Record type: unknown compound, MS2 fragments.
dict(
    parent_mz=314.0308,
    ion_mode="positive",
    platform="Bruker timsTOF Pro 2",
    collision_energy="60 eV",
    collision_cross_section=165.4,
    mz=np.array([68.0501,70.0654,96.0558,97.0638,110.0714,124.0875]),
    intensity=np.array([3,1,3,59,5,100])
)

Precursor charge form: [M+H]+
Which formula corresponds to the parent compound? C12H13BrFN3O
Best-matching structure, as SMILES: CCn1c(C)nnc1COc1cc(F)cc(Br)c1
